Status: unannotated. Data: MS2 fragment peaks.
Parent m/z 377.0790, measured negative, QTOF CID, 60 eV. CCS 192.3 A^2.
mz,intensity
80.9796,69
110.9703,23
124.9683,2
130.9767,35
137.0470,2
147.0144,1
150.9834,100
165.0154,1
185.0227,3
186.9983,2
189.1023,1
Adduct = [M-H]-
Neutral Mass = 378.0861
Formula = C15H17F3N2O4S
Smiles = CC(C)C(C(=O)O)N1CCC(NC(=O)c2cscc2C(F)(F)F)C1=O
